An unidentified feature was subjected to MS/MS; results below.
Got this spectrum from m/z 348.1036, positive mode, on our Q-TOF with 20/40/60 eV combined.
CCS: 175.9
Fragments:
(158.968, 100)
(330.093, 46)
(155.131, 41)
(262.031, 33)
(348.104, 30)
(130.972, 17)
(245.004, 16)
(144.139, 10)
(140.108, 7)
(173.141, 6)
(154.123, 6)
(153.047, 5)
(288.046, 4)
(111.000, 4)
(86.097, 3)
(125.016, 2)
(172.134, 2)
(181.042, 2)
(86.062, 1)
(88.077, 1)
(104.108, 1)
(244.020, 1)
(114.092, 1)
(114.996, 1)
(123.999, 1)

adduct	[M+H]+
formula	C15H22ClNO4S
smiles	CC(CO)C(C)NC(=O)C(C)(C)S(=O)(=O)c1ccc(Cl)cc1
